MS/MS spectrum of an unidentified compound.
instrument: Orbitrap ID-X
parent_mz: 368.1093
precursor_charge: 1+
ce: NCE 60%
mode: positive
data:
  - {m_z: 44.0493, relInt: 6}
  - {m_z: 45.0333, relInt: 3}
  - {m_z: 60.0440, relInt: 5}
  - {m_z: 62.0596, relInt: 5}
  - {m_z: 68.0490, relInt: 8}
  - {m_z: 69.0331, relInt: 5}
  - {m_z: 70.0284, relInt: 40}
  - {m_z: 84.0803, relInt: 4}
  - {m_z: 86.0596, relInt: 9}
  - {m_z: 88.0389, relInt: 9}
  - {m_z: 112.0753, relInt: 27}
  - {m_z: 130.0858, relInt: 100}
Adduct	[M+H]+
Fragments	130.0858 C6H12NO2+; 112.0753 C6H10NO+; 70.0284 C3H4NO+
Formula	C16H21N3O3S2
Rdbe	8
Groups	amide; alcohol; thioether; thiophene; pyrimidine
Smiles	C(CSc1nc2sc3c(c2c(=O)[nH]1)CCCC3)CC(=O)NCCO
